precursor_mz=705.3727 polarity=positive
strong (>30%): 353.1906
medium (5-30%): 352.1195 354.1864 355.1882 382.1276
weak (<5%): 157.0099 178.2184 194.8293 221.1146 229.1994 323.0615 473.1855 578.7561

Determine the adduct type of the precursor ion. [2M+H]+. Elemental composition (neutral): C18H28N2O3S. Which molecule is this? N-(cyclopentylmethyl)-2-(2,5-dimethylbenzenesulfonamido)-2-methylpropanamide. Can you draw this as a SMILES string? Cc1ccc(C)c(S(=O)(=O)NC(C)(C)C(=O)NCC2CCCC2)c1. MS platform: Bruker timsTOF Pro 2. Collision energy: 20 eV. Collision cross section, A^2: 261.6.
